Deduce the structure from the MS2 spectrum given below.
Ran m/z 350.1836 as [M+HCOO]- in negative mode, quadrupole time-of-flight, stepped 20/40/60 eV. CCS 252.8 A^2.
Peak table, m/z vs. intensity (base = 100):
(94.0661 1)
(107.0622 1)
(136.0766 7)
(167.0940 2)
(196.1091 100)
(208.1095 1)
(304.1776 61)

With [M+HCOO]- as the ion type, we get M = 350.1836 - 44.9982 = 305.1854.
10 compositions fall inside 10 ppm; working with C15H23N5O2 (+0.7 ppm; RDBE 7).
How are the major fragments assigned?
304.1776 C15H22N5O2-, loss of formic acid from the adduct (CH2O2)
196.1091 C9H14N3O2-, loss of C7H10N2O2
136.0766 C8H10NO-, loss of C8H14N4O3
Parts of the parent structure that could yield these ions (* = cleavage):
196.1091 *NC(=O)NC(CC)c1c(C)noc1C
136.0766 *C(CC)c1c(C)noc1C
Structure: CCC(NC(=O)NCc1c(C)n[nH]c1C)c1c(C)noc1C (C15H23N5O2).
